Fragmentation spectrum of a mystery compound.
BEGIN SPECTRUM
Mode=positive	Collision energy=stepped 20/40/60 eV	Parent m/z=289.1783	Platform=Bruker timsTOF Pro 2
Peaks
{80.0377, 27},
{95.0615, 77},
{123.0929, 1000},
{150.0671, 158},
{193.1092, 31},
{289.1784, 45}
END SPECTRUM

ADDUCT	[M+H]+
PRECURSOR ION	C14H21N6O+
FORMULA	C14H20N6O
SMILES	Cc1c(C(C)NC(=O)c2cnc(N(C)C)cn2)cnn1C
NAME	N-[1-(1,5-dimethyl-1H-pyrazol-4-yl)ethyl]-5-(dimethylamino)pyrazine-2-carboxamide
